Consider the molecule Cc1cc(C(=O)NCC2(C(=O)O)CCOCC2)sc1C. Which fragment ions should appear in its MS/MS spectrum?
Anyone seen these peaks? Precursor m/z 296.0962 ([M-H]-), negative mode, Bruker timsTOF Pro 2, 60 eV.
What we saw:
111.027	100 (C6H7S-)
70.994	20
96.002	9
129.056	5 (C6H9O3-)
Collision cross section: 186.5
